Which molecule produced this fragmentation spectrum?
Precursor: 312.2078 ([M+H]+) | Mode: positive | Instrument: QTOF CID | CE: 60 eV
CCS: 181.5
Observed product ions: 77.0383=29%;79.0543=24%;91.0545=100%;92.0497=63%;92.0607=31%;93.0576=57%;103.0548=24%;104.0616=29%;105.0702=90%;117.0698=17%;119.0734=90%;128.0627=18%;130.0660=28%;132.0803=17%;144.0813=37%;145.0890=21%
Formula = C19H25N3O
Groups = alcohol; tertiary amine; aniline nitrogen; benzene ring; pyridine; piperidine
Smiles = Cc1cccc(NCc2ccc(CN3CCC(O)CC3)cc2)n1
